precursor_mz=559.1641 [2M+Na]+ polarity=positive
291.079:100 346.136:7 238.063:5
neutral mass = 268.0882
formula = C12H16N2O3S
instrument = Bruker timsTOF Pro 2
collision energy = 40 eV
ccs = 231.6
